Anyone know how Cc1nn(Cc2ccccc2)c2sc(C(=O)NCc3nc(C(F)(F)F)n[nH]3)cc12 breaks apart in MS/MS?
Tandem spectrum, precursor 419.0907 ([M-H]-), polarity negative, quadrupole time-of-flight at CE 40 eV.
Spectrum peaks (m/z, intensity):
"m/z","интенсивность","отнесение"
"136.012","247","C3HF3N3-"
"163.024","152","C4H2F3N4-"
"165.041","37","C4H4F3N4-"
"166.023","82",""
"191.019","999","C5H2F3N4O-"
"227.066","391",""
"270.071","64","C14H12N3OS-"
"419.093","80","C18H14F3N6OS-"
CCS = 206.1
